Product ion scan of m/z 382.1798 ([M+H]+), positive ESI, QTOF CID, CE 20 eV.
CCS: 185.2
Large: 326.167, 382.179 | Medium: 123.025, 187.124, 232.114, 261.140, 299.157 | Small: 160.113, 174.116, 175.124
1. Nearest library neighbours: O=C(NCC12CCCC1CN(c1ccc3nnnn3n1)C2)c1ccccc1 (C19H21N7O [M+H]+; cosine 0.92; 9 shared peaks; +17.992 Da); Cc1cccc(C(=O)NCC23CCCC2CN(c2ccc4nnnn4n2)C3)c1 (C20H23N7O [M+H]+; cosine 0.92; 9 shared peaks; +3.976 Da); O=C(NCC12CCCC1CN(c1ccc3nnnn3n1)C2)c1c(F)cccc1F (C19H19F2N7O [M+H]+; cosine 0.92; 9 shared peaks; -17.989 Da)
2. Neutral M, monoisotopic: 381.1713
3. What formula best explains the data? C19H20FN7O
4. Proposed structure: O=C(NCC12CCCC1CN(c1ccc3nnnn3n1)C2)c1ccccc1F
